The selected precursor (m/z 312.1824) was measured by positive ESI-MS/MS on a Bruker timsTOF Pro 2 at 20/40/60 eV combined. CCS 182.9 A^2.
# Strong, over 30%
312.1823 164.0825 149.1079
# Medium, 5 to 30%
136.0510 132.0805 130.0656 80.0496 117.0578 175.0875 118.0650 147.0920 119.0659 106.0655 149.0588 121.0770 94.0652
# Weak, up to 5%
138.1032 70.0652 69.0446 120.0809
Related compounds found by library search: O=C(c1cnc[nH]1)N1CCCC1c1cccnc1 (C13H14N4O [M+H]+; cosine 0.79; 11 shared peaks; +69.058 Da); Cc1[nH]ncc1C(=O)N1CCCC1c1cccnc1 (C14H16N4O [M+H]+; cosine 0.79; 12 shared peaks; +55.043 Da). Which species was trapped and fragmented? [M+H]+. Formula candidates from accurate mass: C9H23ClFN9 (+0.7 ppm), C17H21N5O (+1.6 ppm), C13H29NO5S (-4.9 ppm), C13H27ClFN3O2 (-7.9 ppm), C11H26ClN5O3 (+8.7 ppm); 20 CHNOPSFCl formulas within 10 ppm. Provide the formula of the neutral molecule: C17H21N5O. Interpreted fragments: 164.0825 C8H10N3O+, 149.1079 C9H13N2+, 136.0510 C6H6N3O+, 132.0805 C9H10N+, 130.0656 C9H8N+. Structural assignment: Cn1cc(NC(=O)N2CCCC2c2cccnc2)c(C2CC2)n1. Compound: N-(3-cyclopropyl-1-methyl-1H-pyrazol-4-yl)-2-(pyridin-3-yl)pyrrolidine-1-carboxamide.
